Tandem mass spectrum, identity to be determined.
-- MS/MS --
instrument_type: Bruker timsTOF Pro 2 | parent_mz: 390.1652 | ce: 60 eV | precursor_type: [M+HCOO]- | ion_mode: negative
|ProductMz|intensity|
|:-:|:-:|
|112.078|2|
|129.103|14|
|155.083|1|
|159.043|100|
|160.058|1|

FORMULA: C16H22F3N3O2
SMILES: CC(C)CC(NC(N)=O)C(=O)NCCc1ccc(C(F)(F)F)cc1
